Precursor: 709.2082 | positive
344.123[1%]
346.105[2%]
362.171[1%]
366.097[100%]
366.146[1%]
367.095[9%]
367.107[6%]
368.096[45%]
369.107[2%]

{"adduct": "[2M+Na]+", "formula": "C18H18ClN3O2", "fragments": "366.097 C18H18ClN3NaO2+", "instrument": "Bruker timsTOF Pro 2", "collision_energy": "20 eV", "ccs": "248.7"}
